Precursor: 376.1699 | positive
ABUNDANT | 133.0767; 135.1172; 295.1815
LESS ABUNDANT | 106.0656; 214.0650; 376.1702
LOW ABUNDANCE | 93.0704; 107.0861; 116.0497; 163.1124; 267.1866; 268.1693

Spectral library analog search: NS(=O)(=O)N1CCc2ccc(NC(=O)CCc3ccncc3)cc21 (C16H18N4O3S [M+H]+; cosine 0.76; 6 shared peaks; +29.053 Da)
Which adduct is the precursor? [M+H]+
MolecularFormula: C19H25N3O3S
Fragment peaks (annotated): 295.1815 C19H23N2O+, 135.1172 C10H15+, 133.0767 C8H9N2+
List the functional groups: amide, aniline nitrogen, sulfonamide, benzene ring
Molecular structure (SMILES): NS(=O)(=O)N1CCc2ccc(NC(=O)C3C4CC5CC(C4)CC3C5)cc21
Which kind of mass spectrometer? Bruker timsTOF Pro 2
Collision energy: 40 eV
CCS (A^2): 192.5
